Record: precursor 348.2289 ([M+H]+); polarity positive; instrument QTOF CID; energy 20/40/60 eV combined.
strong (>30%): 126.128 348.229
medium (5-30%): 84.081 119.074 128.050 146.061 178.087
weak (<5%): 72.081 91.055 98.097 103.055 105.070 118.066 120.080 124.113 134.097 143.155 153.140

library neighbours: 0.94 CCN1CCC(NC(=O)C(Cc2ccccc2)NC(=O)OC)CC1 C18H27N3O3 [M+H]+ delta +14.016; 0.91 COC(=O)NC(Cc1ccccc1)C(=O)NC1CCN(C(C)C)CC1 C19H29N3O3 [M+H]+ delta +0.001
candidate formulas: C19H29N3O3 (+2.1 ppm), C17H34NO4P (-2.7 ppm), C17H31F2N3S (+2.7 ppm), C18H34ClNO3 (-3.2 ppm), C19H29F4N (-5.7 ppm); 20 CHNOPSFCl formulas within 10 ppm
formula: C19H29N3O3
fragments: 178.087 C10H12NO2+, 146.061 C9H8NO+, 126.128 C8H16N+
diagnostic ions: 120.080 = phenylalanine immonium; 84.081 = tetrahydropyridinium (piperidine type)
groups: amide; methoxy; tertiary amine; carbamate; benzene ring; piperidine
smiles: CCCN1CCC(NC(=O)C(Cc2ccccc2)NC(=O)OC)CC1
name: methyl N-{2-phenyl-1-[(1-propylpiperidin-4-yl)carbamoyl]ethyl}carbamate
